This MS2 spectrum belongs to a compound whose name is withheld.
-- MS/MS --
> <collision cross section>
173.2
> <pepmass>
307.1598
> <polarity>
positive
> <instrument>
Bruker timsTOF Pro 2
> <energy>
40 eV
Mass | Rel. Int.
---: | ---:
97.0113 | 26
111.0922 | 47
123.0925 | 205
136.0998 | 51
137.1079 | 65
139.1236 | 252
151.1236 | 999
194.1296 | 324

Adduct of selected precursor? [M+H]+. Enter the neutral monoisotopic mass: 306.1514. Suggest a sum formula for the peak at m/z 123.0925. C7H11N2+. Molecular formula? C15H22N4OS. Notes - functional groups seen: urea; thiophene; pyrazole. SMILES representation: C(NC(=O)NCc1c(CC)nn(C)c1CC)c1cccs1.
